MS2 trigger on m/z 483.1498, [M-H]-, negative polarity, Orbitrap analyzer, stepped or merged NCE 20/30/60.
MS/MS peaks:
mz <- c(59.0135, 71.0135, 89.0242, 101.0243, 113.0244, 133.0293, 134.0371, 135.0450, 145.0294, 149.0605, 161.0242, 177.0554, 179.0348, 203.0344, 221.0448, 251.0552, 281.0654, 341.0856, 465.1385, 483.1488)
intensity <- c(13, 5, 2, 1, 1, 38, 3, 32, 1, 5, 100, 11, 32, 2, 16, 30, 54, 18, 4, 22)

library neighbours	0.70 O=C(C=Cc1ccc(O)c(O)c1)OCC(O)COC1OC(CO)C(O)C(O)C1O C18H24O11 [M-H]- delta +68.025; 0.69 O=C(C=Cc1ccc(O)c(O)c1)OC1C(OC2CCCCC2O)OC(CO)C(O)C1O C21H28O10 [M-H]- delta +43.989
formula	C22H28O12
fragments	281.0654 C13H13O7-, 179.0348 C9H7O4-, 161.0242 C9H5O3-, 135.0450 C8H7O2-, 133.0293 C8H5O2-
diagnostic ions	179.0348 = caffeate, 59.0135 = acetate or sugar cross-ring ion
class	Cinnamic acids and derivatives / Hydroxycinnamic acids and derivatives
smiles	CC(COC1OC(COC(=O)C=Cc2ccc(O)c(O)c2)C(O)C(O)C1O)C1(O)COC(=O)C1
